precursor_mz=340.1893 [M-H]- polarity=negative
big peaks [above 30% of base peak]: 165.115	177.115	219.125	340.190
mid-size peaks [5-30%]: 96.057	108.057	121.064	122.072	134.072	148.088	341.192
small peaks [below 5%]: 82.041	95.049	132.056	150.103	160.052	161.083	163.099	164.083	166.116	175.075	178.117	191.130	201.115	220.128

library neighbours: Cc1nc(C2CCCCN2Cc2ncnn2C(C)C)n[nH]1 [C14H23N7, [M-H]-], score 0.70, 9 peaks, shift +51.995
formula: C17H23N7O
smiles: Cc1nc(C2CCCCN2Cc2cc(-c3cnn(C)c3C)no2)n[nH]1
instrument: Bruker timsTOF Pro 2
collision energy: 20/40/60 eV combined
ccs: 187.6
